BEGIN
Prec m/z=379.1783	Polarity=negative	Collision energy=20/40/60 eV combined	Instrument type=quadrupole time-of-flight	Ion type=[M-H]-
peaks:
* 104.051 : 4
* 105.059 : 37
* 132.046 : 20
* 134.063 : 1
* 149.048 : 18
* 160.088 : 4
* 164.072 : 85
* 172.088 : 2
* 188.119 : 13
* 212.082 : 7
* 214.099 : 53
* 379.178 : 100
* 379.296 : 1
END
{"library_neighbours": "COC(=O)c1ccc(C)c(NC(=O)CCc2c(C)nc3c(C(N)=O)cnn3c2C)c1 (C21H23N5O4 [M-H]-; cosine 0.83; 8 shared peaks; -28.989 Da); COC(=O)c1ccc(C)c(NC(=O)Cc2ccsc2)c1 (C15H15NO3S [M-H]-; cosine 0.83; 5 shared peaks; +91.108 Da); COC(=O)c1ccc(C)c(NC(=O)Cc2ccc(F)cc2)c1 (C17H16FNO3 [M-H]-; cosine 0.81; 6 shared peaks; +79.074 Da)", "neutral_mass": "380.1848", "candidate_formulas": "C21H24N4O3 (+1.9 ppm), C19H21FN8 (-4.6 ppm), C17H30ClFN2O4 (-5.9 ppm); 68 CHNOPSFCl formulas within 10 ppm", "formula": "C21H24N4O3", "fragments": "214.099 C12H12N3O-, 188.119 C11H14N3-, 164.072 C9H10NO2-, 132.046 C8H6NO-, 105.059 C7H7N-", "smiles": "c1(C(=O)OC)cccc(NC(=O)CCc2c(C)nc3cc(C)nn3c2C)c1C"}
